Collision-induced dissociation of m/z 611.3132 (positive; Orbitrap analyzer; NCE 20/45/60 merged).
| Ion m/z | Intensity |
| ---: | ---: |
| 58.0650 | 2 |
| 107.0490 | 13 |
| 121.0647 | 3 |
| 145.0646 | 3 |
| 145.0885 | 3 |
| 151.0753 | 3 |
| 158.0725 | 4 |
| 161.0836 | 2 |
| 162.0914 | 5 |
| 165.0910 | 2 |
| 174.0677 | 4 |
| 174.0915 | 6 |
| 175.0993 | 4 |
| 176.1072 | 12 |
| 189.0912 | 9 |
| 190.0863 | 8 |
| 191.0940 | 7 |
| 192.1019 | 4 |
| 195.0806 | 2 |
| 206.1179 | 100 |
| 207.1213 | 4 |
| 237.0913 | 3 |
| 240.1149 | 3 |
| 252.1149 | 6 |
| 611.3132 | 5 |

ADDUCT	[M+H]+
CANDIDATE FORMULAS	C22H46F4N8O3S2 (-1.8 ppm), C37H42N2O6 (+2.7 ppm), C28H45F3N2O9 (-2.9 ppm), C31H48F5O2PS (+4.3 ppm), C29H45F2N6O2PS (+4.7 ppm); 243 CHNOPSFCl formulas within 5 ppm
FORMULA	C37H42N2O6
FRAGMENTS	206.1179 C12H16NO2+; 190.0863 C11H12NO2+; 189.0912 C12H13O2+; 176.1072 C11H14NO+; 107.0490 C7H7O+
DIAGNOSTIC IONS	107.0490 = hydroxybenzyl
SMILES	COc1cc2c(cc1OC)C(Cc1ccc(O)c(Oc3cc4c(cc3OC)CCN(C)C4Cc3ccc(O)cc3)c1)N(C)CC2
NAME	Liensinine
